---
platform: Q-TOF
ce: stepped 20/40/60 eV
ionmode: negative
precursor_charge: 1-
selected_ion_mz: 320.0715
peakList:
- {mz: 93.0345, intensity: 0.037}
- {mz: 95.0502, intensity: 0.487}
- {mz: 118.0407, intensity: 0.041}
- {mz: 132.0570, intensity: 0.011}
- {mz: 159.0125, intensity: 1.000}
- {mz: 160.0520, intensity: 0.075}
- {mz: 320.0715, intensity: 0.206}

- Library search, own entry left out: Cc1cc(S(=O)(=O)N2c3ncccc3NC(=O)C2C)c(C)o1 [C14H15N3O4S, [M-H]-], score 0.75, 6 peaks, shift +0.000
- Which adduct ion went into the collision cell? [M-H]-
- Neutral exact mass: 321.0783
- Formula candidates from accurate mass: C14H15N3O4S (+1.4 ppm), C11H22ClF2NOS2 (-3.6 ppm), C12H18ClFN3O2P (-6.7 ppm); 71 CHNOPSFCl formulas within 10 ppm
- What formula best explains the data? C14H15N3O4S
- Note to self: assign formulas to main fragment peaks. 160.0520 C8H6N3O-; 159.0125 C6H7O3S-; 118.0407 C6H4N3-; 95.0502 C6H7O-; 93.0345 C6H5O-
- Compound: 5-[(2,5-dimethylfuran-3-yl)sulfonyl]-1H,2H,3H,4H,5H-pyrido[2,3-b][1,4]diazepin-2-one
- Structure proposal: Cc1cc(S(=O)(=O)N2CCC(=O)Nc3cccnc32)c(C)o1
